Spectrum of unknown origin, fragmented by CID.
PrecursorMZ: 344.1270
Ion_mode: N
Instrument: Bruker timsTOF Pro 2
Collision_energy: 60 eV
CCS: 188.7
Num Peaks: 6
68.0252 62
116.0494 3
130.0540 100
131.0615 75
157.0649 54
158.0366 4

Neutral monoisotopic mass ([M-H]-): 344.1270 + 1.0073 = 345.1343 Da
Of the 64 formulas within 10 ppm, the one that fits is C18H15N7O (+1.4 ppm, RDBE 15).
Explained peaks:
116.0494 C8H6N-, loss of C10H8N6O
68.0252 C2H2N3-, loss of C16H12N4O
So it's c1ncnn1-c1ccc(C(=O)Nc2ccc(-n3nccn3)cc2)c(C)c1, which fits C18H15N7O.
